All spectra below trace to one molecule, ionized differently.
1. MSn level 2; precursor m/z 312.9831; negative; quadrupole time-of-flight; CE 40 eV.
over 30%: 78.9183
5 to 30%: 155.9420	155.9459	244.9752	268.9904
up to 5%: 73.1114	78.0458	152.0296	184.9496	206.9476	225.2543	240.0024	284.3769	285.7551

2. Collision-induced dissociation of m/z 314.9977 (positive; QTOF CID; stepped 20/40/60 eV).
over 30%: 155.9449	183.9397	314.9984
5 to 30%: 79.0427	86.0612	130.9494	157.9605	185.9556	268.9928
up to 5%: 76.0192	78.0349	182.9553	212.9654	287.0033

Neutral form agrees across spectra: 313.9904 from 312.9831 as [M-H]-; 313.9904 from 314.9977 as [M+H]+.
{"formula": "C11H11BrN2O4", "fragments": "from the [M+H]+ precursor, 268.9928 C10H10BrN2O2+, 185.9556 C6H5BrNO+, 183.9397 C6H3BrNO+, 157.9605 C5H5BrN+, 155.9449 C5H3BrN+", "smiles": "O=C(O)C1CN(C(=O)c2cncc(Br)c2)CCO1", "name": "4-(5-bromopyridine-3-carbonyl)morpholine-2-carboxylic acid"}
